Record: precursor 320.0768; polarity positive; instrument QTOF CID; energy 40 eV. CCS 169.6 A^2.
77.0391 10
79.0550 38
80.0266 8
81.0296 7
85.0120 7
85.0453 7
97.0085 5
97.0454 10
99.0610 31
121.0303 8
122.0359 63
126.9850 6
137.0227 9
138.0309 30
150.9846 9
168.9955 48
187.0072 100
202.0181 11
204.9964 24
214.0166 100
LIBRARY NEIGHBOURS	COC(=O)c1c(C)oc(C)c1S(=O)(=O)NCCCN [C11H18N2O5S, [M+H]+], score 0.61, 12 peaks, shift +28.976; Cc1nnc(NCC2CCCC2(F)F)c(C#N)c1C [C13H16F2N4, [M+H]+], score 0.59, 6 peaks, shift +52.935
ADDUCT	[M+H-H2O]+
CANDIDATE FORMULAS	C10H12N9O3P (0.0 ppm), C13H17F2NO5S (+1.6 ppm), C15H14F2N3O2P (+2.7 ppm), C10H17Cl2N7O2 (-5.9 ppm), C12H19NO8S (-9.0 ppm); 81 CHNOPSFCl formulas within 10 ppm
FORMULA	C13H17F2NO5S
RDBE	5
SMILES	Cc1oc(C)c(S(=O)(=O)NCC2CCCC2(F)F)c1C(=O)O
